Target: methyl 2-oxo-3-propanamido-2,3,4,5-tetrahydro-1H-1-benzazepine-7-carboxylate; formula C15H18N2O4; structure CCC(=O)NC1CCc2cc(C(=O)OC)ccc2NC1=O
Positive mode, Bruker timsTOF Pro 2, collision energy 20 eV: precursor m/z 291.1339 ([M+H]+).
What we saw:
164.071,0.03(C9H10NO2+) 176.071,0.03(C10H10NO2+) 190.087,0.88(C11H12NO2+) 218.082,0.06(C12H12NO3+) 235.108,1.00(C12H15N2O3+) 259.109,0.03(C14H15N2O3+) 273.124,0.07(C15H17N2O3+) 291.135,0.04(C15H19N2O4+)
CCS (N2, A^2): 169.6
